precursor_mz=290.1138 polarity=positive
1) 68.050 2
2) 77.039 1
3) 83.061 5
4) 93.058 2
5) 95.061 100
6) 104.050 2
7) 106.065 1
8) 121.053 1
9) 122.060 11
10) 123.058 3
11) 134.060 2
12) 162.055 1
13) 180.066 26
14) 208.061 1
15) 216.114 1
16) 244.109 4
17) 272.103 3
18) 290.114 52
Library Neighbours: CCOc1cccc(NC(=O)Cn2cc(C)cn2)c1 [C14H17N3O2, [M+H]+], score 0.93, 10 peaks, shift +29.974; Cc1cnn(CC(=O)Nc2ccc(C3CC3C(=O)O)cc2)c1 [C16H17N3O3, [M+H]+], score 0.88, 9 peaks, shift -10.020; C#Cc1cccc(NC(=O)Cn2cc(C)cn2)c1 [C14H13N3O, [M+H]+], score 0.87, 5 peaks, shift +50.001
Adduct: [M+H]+
Formula: C14H15N3O4
Smiles: OC(=O)COc1cccc(NC(=O)Cn2cc(C)cn2)c1
Instrument: Bruker timsTOF Pro 2
Collision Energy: stepped 20/40/60 eV
Ccs: 164.7
